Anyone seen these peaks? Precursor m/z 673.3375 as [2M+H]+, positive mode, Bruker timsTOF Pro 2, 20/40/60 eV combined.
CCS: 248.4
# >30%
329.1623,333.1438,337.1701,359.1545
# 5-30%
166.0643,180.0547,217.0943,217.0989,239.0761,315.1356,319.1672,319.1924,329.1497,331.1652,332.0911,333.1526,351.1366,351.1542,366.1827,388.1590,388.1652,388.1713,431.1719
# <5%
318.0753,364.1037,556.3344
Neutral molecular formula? C18H22F2N2O2. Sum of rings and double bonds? 8. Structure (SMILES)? C1CCC1(C(=O)NC1CCC(=O)NC1(C)C)c1ccc(F)cc1F. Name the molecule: 1-(2,4-difluorophenyl)-N-(2,2-dimethyl-6-oxopiperidin-3-yl)cyclobutane-1-carboxamide.
